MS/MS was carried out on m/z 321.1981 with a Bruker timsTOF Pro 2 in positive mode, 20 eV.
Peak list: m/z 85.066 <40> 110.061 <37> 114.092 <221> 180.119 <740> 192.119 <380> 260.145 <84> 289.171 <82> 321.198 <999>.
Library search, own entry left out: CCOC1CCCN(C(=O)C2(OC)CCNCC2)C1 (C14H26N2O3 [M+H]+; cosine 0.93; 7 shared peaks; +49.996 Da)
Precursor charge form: [M+H]+
What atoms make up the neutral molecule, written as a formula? C18H25FN2O2
Annotated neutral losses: CH4O (methanol) to 289.171
What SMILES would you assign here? c1cc(F)ccc1CC1CCN(C(=O)C2(OC)CCNCC2)C1
